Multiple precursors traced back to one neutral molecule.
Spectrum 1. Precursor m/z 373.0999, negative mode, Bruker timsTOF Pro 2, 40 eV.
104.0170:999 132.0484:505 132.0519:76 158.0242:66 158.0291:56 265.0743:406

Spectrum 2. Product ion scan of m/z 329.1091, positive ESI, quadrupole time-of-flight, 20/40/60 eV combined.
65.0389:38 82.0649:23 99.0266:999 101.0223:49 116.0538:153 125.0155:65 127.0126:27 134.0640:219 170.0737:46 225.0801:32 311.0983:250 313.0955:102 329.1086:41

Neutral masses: 328.1017 from 373.0999 as [M+HCOO]-, 328.1018 from 329.1091 as [M+H]+.
What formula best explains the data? C15H21ClN2O2S
For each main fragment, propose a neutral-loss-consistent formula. from the [M+H]+ precursor, 311.0983 C15H20ClN2OS+, 134.0640 C5H12NOS+, 125.0155 C7H6Cl+, 116.0538 C5H10NS+, 99.0266 C5H7S+
Give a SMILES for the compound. O=C(NCCCc1ccc(Cl)cc1)NCC1(O)CCSC1
